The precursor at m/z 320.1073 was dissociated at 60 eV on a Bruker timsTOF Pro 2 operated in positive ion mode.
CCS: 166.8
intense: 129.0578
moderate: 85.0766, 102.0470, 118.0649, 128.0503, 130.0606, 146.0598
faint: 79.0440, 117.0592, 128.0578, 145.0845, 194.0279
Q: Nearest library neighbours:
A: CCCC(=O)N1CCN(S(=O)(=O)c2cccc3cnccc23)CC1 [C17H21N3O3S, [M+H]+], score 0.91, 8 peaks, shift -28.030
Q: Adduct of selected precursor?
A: [M+H]+
Q: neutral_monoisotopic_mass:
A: 319.0991
Q: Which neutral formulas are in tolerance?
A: C9H16F3N3O6 (+2.8 ppm), C15H17N3O3S (+3.0 ppm), C13H19FNO5P (+4.8 ppm), C12H21ClF3NOS (+4.9 ppm), C8H20ClFN5O3P (+7.5 ppm); 61 CHNOPSFCl formulas within 10 ppm
Q: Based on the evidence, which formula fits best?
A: C15H17N3O3S
Q: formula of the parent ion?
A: C15H18N3O3S+
Q: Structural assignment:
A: CC(=O)N1CCN(S(=O)(=O)c2cccc3cnccc23)CC1
